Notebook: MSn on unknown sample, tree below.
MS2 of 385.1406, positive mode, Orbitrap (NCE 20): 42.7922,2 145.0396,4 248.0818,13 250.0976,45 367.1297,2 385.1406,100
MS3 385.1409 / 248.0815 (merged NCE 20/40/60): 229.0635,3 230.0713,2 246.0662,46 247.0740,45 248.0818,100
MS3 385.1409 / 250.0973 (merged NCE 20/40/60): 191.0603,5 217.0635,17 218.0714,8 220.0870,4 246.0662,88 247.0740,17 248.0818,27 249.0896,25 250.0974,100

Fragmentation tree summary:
C21H17N6O2+, minus C6H7N3O gives C15H10N3O+
C21H17N6O2+, minus C6H5N3O gives C15H12N3O+
Adduct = [M+H]+
Formula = C21H16N6O2
Smiles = O=C(Nc1cccc(Cn2nc3ccccn3c2=O)c1)c1ccc2cncn2c1
